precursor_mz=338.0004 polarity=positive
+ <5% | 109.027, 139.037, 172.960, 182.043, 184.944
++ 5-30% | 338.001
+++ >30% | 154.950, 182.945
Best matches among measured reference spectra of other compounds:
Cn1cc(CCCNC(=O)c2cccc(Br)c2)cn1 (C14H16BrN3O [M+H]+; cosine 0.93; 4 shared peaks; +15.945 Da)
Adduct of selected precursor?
[M+H]+
Neutral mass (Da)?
336.9925
Elemental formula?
C12H11BrF3NO2
Top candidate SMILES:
FC(F)(F)C1(O)CCN(C(=O)c2cccc(Br)c2)C1
Instrument:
Bruker timsTOF Pro 2
Which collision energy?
40 eV
CCS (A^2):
162.5
